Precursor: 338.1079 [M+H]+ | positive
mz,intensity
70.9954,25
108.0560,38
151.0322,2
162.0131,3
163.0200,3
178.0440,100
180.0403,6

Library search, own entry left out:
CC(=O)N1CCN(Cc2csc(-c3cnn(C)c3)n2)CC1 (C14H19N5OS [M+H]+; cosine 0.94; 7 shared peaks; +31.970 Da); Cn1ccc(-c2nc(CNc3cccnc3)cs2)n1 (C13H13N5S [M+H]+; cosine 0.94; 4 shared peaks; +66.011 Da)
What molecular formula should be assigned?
C17H15N5OS
Fragment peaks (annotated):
178.0440 C8H8N3S+
Functional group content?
benzene ring, pyrazole, thiazole, pyrimidine
Structure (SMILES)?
Cc1ccc2ncn(Cc3csc(-c4cnn(C)c4)n3)c(=O)c2c1
Instrument:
Bruker timsTOF Pro 2
Collision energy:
40 eV
Collision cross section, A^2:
180.2
